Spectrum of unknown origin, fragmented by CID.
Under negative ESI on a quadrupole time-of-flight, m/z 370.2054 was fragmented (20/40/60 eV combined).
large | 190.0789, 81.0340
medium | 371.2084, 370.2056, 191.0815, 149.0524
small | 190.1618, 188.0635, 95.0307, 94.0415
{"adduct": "[M-H]-", "formula": "C20H26FN5O", "groups": "tertiary amine, urea, benzene ring, piperidine, pyrazole, aryl fluoride", "smiles": "C=C(C)CN1CCC(NC(=O)Nc2ccnn2Cc2ccc(F)cc2)CC1", "name": "3-{1-[(4-fluorophenyl)methyl]-1H-pyrazol-5-yl}-1-[1-(2-methylprop-2-en-1-yl)piperidin-4-yl]urea"}
